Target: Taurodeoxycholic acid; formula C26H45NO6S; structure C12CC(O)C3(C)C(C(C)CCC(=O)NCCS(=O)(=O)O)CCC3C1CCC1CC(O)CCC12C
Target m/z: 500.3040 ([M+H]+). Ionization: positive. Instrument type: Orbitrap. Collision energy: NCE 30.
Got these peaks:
- +++, 30-100%: 126.022 [C2H8NO3S+] 208.064 [C7H14NO4S+] 215.180 [C16H23+] 339.269 [C24H35O+] 464.284 [C26H42NO4S+]
- ++, 5-30%: 135.117 [C10H15+] 147.117 [C11H15+] 161.133 [C12H17+] 211.149 [C16H19+] 229.159 [C16H21O+] 229.195 [C17H25+] 321.258 [C24H33+]
